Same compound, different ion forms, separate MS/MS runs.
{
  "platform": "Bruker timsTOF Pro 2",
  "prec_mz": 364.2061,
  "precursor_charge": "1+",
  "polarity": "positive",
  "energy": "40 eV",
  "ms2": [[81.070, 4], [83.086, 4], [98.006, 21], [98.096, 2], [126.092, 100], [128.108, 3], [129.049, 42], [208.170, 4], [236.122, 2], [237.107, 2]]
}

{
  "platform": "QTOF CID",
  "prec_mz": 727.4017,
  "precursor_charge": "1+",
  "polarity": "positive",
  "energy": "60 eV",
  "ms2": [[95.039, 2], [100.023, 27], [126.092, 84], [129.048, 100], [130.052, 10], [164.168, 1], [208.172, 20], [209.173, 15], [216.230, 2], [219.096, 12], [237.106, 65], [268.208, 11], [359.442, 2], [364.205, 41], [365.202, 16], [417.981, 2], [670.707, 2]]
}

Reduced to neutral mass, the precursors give 363.1988 from 364.2061 as [M+H]+; 363.1972 from 727.4017 as [2M+H]+.
Best-fit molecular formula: C19H29N3O2S. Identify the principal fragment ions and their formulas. from the [2M+H]+ precursor, 364.205 C19H30N3O2S+; 237.106 C12H17N2OS+; 129.048 C5H9N2S+; 126.092 C7H12NO+; 100.023 C4H6NS+. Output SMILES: C1CCC(CC(=O)NC2CCC(C(=O)N(C)Cc3cscn3)CC2)C1.
